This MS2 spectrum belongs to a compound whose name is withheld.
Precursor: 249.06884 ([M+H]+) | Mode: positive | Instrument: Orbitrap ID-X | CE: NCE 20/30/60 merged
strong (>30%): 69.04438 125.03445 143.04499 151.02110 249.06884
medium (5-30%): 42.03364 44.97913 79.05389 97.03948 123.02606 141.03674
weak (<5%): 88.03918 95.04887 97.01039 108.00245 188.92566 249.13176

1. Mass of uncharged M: 248.0619
2. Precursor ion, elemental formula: C12H13N2O2S+
3. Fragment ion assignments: 151.02110 C8H7OS+, 125.03445 C5H5N2O2+, 79.05389 C6H7+, 69.04438 C3H5N2+, 44.97913 CHS+
4. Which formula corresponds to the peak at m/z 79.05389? C6H7+
5. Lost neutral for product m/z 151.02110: C4H6N2O
6. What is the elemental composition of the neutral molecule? C12H12N2O2S
7. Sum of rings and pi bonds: 8
8. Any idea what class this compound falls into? Carbonyl compounds
9. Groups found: ketone, thioether, benzene ring, imidazole
10. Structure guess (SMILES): CSc1ccc(C(=O)c2[nH]c(=O)[nH]c2C)cc1
11. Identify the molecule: Enoximone
